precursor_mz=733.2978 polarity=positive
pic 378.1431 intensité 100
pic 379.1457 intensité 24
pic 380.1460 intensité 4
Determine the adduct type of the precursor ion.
[2M+Na]+
Give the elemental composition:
C19H21N3O4
Formula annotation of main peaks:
378.1431 C19H21N3NaO4+
Instrument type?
Bruker timsTOF Pro 2
Collision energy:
40 eV
CCS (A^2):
245.0
